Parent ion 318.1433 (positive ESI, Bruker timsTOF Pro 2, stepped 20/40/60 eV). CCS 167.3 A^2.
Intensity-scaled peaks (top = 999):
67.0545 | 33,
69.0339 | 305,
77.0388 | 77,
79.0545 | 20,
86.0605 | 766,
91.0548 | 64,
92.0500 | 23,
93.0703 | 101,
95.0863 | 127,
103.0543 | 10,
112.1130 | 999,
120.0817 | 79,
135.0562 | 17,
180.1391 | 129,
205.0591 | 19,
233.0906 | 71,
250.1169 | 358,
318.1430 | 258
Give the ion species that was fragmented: [M+H]+
Give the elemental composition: C14H18F3N3O2
Major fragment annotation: 250.1169 C10H15F3N3O+, 112.1130 C7H14N+, 95.0863 C7H11+, 86.0605 C4H8NO+, 69.0339 C4H5O+
Suggested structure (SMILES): O=C(NC1(c2noc(C(F)(F)F)n2)CCCCCC1)C1CC1
Name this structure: N-{1-[5-(trifluoromethyl)-1,2,4-oxadiazol-3-yl]cycloheptyl}cyclopropanecarboxamide
